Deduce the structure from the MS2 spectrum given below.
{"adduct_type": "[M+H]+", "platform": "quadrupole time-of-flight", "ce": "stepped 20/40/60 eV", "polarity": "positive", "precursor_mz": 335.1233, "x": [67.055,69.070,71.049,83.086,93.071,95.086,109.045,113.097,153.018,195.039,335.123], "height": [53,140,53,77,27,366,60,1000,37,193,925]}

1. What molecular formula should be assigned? C17H19FN2O2S
2. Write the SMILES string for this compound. CCC1(C(=O)Nc2ncc(-c3cccc(F)c3)s2)CCOCC1
